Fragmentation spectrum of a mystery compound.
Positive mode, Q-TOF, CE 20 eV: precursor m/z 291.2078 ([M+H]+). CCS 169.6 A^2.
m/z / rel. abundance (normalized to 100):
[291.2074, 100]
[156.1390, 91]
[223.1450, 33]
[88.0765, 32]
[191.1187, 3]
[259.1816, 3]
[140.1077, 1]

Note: [M+H]+ assumed; M = 291.2078 - 1.0073 = 290.2005 Da.
My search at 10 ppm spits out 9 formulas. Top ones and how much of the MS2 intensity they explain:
C14H27FN2O3 -0.2 ppm, 56%
C17H26N2O2 +3.8 ppm, 80%
C10H23FN8O +9.1 ppm, 59%
Selected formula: C17H26N2O2 (error +3.8 ppm, RDBE 6).
Consistent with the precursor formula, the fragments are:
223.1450 C12H19N2O2+, loss of C5H8
191.1187 C11H15N2O+, loss of C6H12O
156.1390 C9H18NO+, loss of C8H9NO
88.0765 C4H10NO+, loss of C13H17NO
Which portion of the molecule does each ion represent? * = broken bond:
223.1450 *N(CCOC)CC(=O)Nc1ccccc1C
191.1187 *CCN(*)CC(=O)Nc1ccccc1C
156.1390 *CN(CCOC)C1CCCC1
88.0765 *CN(*)CCOC
Pretty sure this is 2-[cyclopentyl(2-methoxyethyl)amino]-N-(2-methylphenyl)acetamide, C17H26N2O2, SMILES COCCN(CC(=O)Nc1ccccc1C)C1CCCC1.
